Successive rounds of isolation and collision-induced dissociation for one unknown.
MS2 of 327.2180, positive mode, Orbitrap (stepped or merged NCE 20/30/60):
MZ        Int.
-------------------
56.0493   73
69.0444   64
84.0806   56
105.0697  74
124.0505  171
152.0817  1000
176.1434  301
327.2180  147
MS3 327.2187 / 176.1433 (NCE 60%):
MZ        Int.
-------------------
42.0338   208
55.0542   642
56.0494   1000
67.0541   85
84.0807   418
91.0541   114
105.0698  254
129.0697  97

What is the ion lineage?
C19H27N4O+, minus C7H9N3O gives C12H18N+
Which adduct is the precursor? [M+H]+
Candidate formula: C19H26N4O
Connectivity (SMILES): CCc1nn(C)cc1NC(=O)N1CCC(c2ccccc2C)CC1
